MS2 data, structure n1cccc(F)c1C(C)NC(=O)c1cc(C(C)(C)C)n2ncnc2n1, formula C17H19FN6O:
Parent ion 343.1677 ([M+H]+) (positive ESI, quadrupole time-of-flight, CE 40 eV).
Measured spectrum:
{124.056, 100} <C7H7FN+>
{220.120, 28} <C10H14N5O+>
{175.099, 21}
{205.097, 7} <C9H11N5O+>
{203.093, 5} <C10H11N4O+>
{96.024, 2} <C5H3FN+>
{104.050, 2} <C7H6N+>
